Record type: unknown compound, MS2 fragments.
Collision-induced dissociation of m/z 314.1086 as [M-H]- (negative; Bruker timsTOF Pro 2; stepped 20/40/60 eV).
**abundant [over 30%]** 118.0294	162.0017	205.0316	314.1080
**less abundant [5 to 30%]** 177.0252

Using [M-H]-, the arithmetic 314.1086 + 1.0073 gives 315.1159 Da for M.
Formula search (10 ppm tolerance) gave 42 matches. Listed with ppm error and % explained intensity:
C15H17N5OS +1.6 ppm, 100%
C12H15F2N5O3 +5.0 ppm, 100%
C9H20Cl2FN7 +5.6 ppm, 100%
C14H21NO5S +5.8 ppm, 100%
C11H17N5O6 -6.4 ppm, 100%
Tie-break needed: C15H17N5OS = C11H17N5O6 on fragment coverage. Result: C15H17N5OS (+1.6 ppm, RDBE 10).
Fragments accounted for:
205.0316 C9H7N3OS-, loss of C6H9N2
177.0252 C7H5N4S-, loss of C8H11NO
Structure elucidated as CCn1ccnc1CSc1nnc(-c2ccc(OC)cc2)[nH]1; its formula is C15H17N5OS.
